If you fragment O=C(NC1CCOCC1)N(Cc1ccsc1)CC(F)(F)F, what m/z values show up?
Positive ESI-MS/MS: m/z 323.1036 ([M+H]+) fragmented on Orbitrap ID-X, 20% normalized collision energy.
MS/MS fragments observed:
{"mz_array": [67.0543, 85.0649, 97.0108, 112.0370, 155.0426, 173.0711, 198.0946, 208.0405, 239.0460, 240.0432, 251.0454, 323.1032], "intensity_array": [38, 71, 1000, 707, 47, 44, 70, 76, 257, 36, 23, 525], "assignment": ["C5H7+", "C5H9O+", "C5H5S+", "C3H5F3N+", "C4H6F3N2O+", "", "", "", "C8H10F3N2OS+", "", "", "C13H18F3N2O2S+"]}
